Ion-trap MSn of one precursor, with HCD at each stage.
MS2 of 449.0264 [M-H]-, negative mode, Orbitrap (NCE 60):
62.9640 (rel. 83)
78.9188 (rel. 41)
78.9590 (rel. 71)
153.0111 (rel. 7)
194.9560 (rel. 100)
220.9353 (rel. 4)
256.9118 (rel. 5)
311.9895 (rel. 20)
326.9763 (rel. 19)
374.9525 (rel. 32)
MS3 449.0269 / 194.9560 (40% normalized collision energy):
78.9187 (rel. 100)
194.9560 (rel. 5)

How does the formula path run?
C19H19BrN2O4P-, minus C12H15O4P gives C7H4BrN2-
Formula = C19H20BrN2O4P
Class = Benzenoids > Benzene and substituted derivatives > Anilides
Smiles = CCOP(=O)(Cc1ccc(C(=O)Nc2ccc(Br)cc2C#N)cc1)OCC
Name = Ibrolipim
